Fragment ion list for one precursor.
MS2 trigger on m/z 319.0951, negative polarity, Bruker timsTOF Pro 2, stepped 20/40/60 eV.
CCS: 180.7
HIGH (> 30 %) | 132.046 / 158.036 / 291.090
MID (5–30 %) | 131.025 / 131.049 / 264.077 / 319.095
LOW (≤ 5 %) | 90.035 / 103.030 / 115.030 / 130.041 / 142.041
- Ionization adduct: [M-H]-
- Based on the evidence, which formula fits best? C16H12N6O2
- Structural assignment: Cc1ccc2oc(C(=O)Nc3ccc(-n4cnnn4)cc3)cc2n1
